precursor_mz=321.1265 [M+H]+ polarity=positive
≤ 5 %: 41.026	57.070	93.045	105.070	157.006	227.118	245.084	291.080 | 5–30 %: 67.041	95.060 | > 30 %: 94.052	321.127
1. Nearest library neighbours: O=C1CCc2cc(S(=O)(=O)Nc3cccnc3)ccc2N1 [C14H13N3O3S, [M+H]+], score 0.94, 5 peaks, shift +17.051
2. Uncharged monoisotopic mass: 320.1195
3. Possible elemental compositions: C16H20N2O3S (-0.7 ppm), C14H22FO5P (+1.0 ppm), C9H23ClFN4O3P (+3.7 ppm), C18H21ClO3 (+4.1 ppm), C13H21FN2O4S (-4.3 ppm); 30 CHNOPSFCl formulas within 5 ppm
4. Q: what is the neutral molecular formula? C16H20N2O3S
5. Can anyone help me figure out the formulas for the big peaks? 95.060 C5H7N2+, 94.052 C5H6N2+, 93.045 C5H5N2+
6. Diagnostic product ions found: 57.070 = butyl cation
7. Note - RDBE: 8
8. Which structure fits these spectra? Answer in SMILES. c1c(C(C)(C)C)ccc(OC)c1S(=O)(=O)Nc1cccnc1
9. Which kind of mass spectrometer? Orbitrap ID-X, MSn scans merged into one pseudo-MS2
10. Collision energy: merged NCE 15/20/40/45/60
